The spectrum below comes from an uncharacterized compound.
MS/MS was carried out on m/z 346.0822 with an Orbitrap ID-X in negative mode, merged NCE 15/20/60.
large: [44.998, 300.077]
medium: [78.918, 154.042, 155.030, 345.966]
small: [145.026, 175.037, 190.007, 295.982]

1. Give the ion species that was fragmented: [M+HCOO]-
2. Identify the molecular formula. C13H11F4N3O
3. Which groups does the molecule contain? alcohol; benzene ring; pyrimidine; trifluoromethyl; aryl fluoride
4. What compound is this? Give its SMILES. c1cc(C(O)CNc2ncc(F)cn2)ccc1C(F)(F)F
5. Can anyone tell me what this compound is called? 2-[(5-fluoropyrimidin-2-yl)amino]-1-[4-(trifluoromethyl)phenyl]ethan-1-ol
